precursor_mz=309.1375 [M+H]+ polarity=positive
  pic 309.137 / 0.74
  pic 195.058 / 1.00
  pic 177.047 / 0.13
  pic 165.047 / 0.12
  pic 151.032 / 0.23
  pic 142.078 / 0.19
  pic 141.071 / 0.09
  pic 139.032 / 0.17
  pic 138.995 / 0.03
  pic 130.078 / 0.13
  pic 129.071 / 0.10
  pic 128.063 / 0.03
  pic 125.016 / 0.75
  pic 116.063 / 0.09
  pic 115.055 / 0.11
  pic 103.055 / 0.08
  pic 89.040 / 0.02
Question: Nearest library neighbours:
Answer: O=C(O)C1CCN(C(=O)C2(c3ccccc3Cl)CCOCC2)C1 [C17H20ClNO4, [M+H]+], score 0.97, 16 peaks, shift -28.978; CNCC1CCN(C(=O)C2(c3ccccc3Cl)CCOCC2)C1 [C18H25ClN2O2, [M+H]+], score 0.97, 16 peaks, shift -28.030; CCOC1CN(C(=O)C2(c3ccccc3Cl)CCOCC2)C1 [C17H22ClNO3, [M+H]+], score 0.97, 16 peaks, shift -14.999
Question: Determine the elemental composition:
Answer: C16H21ClN2O2
Question: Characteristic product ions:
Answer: 125.016 = chlorobenzyl
Question: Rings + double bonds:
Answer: 7
Question: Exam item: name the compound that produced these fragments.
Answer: (3R)-1-[4-(2-chlorophenyl)oxane-4-carbonyl]pyrrolidin-3-amine
Question: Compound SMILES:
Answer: NC1CCN(C(=O)C2(c3ccccc3Cl)CCOCC2)C1
Question: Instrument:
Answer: Bruker timsTOF Pro 2
Question: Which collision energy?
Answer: 20/40/60 eV combined
